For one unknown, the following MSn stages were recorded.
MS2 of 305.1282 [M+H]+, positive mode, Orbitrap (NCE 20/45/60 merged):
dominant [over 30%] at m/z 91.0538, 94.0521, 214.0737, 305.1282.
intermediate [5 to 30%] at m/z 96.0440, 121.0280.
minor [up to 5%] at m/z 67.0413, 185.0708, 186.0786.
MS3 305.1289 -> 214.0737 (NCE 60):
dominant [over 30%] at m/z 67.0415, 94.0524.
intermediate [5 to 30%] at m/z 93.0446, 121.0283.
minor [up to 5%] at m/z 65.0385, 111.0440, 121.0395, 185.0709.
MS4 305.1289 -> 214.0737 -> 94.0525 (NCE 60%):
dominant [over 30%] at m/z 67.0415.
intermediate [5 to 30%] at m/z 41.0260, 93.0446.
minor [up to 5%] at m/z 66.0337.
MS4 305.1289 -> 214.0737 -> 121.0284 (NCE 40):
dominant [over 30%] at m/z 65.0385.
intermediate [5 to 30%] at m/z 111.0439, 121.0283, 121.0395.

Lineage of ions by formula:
C19H17N2O2+ -(C7H7)-> C12H10N2O2+ -(C7H4O2)-> C5H6N2+
C19H17N2O2+ -(C7H7)-> C12H10N2O2+ -(C5H5N2)-> C7H5O2+
Which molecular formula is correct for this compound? C19H16N2O2. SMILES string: O=C(Nc1cccnc1)c1ccc(OCc2ccccc2)cc1. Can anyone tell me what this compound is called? 4-(benzyloxy)-N-(pyridin-3-yl)benzamide.
